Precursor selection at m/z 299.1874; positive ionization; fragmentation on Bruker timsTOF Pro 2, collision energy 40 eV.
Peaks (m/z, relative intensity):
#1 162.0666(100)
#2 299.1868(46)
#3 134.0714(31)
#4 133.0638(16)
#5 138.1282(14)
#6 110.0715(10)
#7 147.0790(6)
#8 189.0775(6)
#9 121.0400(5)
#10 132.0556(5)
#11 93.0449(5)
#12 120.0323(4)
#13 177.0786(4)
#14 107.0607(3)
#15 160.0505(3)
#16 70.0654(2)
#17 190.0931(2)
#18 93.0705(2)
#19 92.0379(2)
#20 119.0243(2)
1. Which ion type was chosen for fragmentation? [M+H]+
2. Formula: C17H22N4O
3. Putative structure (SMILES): Cc1nnc2ccc(C(=O)N3CCCC3C3CCCC3)cn12
4. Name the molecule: 2-cyclopentyl-1-{3-methyl-[1,2,4]triazolo[4,3-a]pyridine-6-carbonyl}pyrrolidine
